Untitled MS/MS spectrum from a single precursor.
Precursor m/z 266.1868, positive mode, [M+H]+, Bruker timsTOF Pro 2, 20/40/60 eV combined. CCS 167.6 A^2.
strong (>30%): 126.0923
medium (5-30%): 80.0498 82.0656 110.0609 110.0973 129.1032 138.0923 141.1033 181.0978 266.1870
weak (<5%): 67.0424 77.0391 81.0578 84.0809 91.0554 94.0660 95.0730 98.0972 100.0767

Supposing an [M+H]+ ion, M works out to 266.1868 - 1.0073 = 265.1795 Da.
Mass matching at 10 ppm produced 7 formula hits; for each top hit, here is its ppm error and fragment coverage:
C7H23N9S -0.7 ppm, 12%
C14H23N3O2 +1.9 ppm, 89%
C11H24FN3O3 -2.4 ppm, 6%
C9H24ClN7 +5.1 ppm, 8%
C7H20FN9O +7.7 ppm, 75%
Best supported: C14H23N3O2, mass error +1.9 ppm, RDBE 5.
Peak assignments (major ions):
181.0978 C9H13N2O2+, loss of C5H11N
138.0923 C8H12NO+, loss of C6H12N2O
126.0923 C7H12NO+, loss of C7H12N2O
110.0609 C6H8NO+, loss of C8H16N2O
82.0656 C5H8N+, loss of C9H16N2O2
Which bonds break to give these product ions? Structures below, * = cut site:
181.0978 *C(=O)NCc1c(CC)noc1CC
138.0923 *Cc1c(CC)noc1CC
126.0923 *c1c(CC)noc1CC
110.0609 *C(=O)NC1CC(C)C1
Everything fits CCc1noc(CC)c1CNC(=O)NC1CC(C)C1, a C14H23N3O2 molecule.
